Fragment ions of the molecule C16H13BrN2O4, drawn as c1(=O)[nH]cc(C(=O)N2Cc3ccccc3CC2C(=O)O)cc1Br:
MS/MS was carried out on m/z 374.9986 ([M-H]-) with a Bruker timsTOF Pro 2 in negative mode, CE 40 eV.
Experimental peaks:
strong (>30%): 78.9179 147.0195 176.0717
medium (5-30%): 171.9399 251.0825 356.9869
weak (<5%): 119.0242 224.0713 249.0667
